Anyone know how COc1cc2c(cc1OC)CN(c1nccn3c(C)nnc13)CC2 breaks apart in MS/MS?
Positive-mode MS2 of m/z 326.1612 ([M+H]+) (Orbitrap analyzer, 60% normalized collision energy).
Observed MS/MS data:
94.040 34
108.043 19
117.069 17 C9H9+
121.050 75 C5H5N4+
121.064 23 C8H9O+
131.049 17 C9H7O+
133.064 14 C9H9O+
135.066 51 C6H7N4+
146.072 100
149.069 30 C6H7N5+
150.067 28
162.066 26
162.077 50 C7H8N5+
165.091 29 C10H13O2+
174.077 16 C8H8N5+
177.091 27 C11H13O2+
